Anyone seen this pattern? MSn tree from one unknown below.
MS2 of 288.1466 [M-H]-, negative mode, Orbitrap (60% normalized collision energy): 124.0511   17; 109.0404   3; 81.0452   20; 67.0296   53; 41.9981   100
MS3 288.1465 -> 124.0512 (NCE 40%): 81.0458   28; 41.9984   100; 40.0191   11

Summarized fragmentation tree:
C14H18N5O2- -(C9H12N2O)-> C5H6N3O-
1. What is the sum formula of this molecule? C14H19N5O2
2. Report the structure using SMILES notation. Cc1cc(=O)[nH]c(NC2CC(Cn3cccn3)CC2O)n1
